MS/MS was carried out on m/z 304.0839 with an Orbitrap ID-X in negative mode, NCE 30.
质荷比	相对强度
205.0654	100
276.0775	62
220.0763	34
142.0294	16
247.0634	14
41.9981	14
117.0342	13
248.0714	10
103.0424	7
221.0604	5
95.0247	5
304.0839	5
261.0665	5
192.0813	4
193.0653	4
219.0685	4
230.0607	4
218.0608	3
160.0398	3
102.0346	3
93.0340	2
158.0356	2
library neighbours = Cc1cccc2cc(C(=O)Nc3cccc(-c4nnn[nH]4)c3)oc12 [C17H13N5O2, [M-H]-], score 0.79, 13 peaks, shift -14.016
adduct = [M-H]-
candidate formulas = C16H11N5O2 (-0.3 ppm), C16H19NOS2 (+1.2 ppm), C11H14F3N5S (-3.4 ppm); 24 CHNOPSFCl formulas within 5 ppm
formula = C16H11N5O2
fragments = 220.0763 C15H10NO-, 142.0294 C9H4NO-, 41.9981 CNO-
diagnostic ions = 41.9981 = cyanate
smiles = O=C(Nc1cccc(-c2nn[nH]n2)c1)c1cc2ccccc2o1
